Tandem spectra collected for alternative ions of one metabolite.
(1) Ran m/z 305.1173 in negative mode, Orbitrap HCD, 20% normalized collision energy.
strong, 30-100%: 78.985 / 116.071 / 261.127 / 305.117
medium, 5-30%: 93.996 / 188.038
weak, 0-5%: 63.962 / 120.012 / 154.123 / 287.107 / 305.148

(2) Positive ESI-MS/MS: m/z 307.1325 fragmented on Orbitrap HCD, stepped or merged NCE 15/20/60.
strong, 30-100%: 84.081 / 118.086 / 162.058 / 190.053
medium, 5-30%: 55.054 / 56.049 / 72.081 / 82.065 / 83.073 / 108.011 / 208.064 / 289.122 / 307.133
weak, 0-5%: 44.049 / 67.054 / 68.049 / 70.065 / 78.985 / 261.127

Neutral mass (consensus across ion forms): 306.1246 from 305.1173 as [M-H]-, 306.1252 from 307.1325 as [M+H]+
formula: C12H22N2O5S
fragments: from the [M-H]- precursor, 261.127 C11H21N2O3S-; 188.038 C7H10NO3S-; 116.071 C5H10NO2-; 93.996 CH4NO2S-; 78.985 CH3O2S-
smiles: CCCN(CC(=O)O)C(=O)C1CCN(S(C)(=O)=O)CC1
